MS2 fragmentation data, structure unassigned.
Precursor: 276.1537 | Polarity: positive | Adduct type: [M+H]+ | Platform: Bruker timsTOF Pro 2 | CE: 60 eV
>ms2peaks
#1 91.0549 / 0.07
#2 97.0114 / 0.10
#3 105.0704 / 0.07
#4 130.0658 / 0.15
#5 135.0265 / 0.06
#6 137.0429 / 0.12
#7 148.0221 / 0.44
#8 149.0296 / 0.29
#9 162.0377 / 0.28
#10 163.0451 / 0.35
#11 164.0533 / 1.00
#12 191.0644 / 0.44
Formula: C15H21N3S
Smiles: Cc1cc(C)c2nc(N3CCC(C)(N)CC3)sc2c1
